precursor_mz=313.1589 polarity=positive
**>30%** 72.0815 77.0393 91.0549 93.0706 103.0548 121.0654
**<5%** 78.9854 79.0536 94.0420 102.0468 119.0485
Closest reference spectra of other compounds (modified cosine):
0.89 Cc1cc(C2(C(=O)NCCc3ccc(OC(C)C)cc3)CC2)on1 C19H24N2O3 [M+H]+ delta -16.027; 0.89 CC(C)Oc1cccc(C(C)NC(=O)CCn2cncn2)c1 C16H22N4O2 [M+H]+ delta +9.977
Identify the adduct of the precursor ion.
[M+H]+
MONOISOTOPIC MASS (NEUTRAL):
312.1508
Proposed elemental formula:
C15H24N2O3S
Top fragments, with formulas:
121.0654 C8H9O+, 103.0548 C8H7+, 102.0468 C8H6+, 91.0549 C7H7+, 77.0393 C6H5+, 72.0815 C4H10N+
Diagnostic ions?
91.0549 = benzyl/tropylium, 77.0393 = phenyl
Rings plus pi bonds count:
5
Best-matching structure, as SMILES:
CCCC(N)C(=O)N(C)C(C)c1ccc(S(C)(=O)=O)cc1
Instrument:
Bruker timsTOF Pro 2
Energy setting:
60 eV
Collision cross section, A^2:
179.6
